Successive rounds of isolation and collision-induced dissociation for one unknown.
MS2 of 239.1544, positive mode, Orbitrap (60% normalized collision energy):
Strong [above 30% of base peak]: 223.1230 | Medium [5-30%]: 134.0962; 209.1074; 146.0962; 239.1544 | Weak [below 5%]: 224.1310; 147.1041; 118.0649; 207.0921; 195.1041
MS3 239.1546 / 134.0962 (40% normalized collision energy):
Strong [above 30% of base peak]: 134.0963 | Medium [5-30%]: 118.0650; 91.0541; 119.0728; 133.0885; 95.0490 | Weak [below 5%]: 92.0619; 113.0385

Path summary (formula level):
C16H19N2+, minus C7H7N gives C9H12N+
1. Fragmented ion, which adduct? [M]+
2. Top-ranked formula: C16H19N2+
3. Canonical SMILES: CN(C)c1ccc(C=Cc2cccc[n+]2C)cc1
4. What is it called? N,N-dimethyl-4-[2-(1-methylpyridin-1-ium-2-yl)ethenyl]aniline
